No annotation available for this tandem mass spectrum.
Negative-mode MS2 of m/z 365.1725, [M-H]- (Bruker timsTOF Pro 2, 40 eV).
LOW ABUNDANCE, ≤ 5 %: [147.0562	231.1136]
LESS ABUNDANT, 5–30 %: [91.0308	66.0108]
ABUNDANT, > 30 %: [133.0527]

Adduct [M-H]- -> M = 365.1725 + 1.0073 = 366.1798 Da
10 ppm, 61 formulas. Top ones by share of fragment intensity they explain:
C14H23ClN10 +0.6 ppm, 100%
C19H22N6O2 -1.8 ppm, 100%
C18H26N2O6 +1.9 ppm, 100%
Candidates C19H22N6O2 and C14H23ClN10 explain the spectrum equally; C19H22N6O2 is correct (-1.8 ppm, RDBE 12).
Which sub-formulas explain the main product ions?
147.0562 C8H7N2O-, loss of C11H14N4O
133.0527 C6H5N4-, loss of C13H16N2O2
The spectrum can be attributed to 7-methyl-N-{[3-(2-methylbutanamido)phenyl]methyl}-[1,2,4]triazolo[1,5-a]pyrimidine-2-carboxamide, C19H22N6O2, c1cc(CNC(=O)c2nc3nccc(C)n3n2)cc(NC(=O)C(C)CC)c1.
